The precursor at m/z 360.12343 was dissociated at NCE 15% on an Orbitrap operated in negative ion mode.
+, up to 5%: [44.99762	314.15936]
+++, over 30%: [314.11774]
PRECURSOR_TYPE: [M+HCOO]-. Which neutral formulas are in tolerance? C13H21N3O4S (-0.2 ppm), C12H23ClFNO5 (+1.1 ppm), C13H27ClFNS2 (-1.7 ppm), C13H19ClFN5O (-3.1 ppm); 20 CHNOPSFCl formulas within 5 ppm. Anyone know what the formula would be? C13H21N3O4S. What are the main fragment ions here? 314.11774 C13H20N3O4S-.
